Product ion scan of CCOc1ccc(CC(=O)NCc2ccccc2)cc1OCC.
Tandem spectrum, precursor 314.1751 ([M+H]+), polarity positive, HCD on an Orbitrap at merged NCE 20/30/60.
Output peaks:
Product m/z	Int.	Annotation
65.038	3
91.054	100	C7H7+
108.081	23	C7H10N+
123.044	18
151.075	7	C9H11O2+
179.107	16	C11H15O2+
269.154	9
314.175	19	C19H24NO3+
